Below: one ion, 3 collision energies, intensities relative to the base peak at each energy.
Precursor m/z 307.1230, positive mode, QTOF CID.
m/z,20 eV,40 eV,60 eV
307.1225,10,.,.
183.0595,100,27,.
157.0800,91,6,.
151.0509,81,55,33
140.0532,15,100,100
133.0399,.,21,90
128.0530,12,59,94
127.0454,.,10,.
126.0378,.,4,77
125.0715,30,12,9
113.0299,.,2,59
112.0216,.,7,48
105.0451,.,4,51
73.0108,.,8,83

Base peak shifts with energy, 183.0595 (C8H11N2OS+) first, then 140.0532 (C7H10NS+) at the top of the ramp.
{"adduct": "[M+H]+", "fragments": "183.0595 C8H11N2OS+, 157.0800 C7H13N2S+, 151.0509 C7H7N2O2+, 140.0532 C7H10NS+, 133.0399 C7H5N2O+, 128.0530 C6H10NS+, 126.0378 C6H8NS+, 125.0715 C6H9N2O+", "formula": "C14H18N4O2S", "smiles": "Cc1cnc(C(C)CNC(=O)Nc2c[nH]c(=O)c(C)c2)s1"}
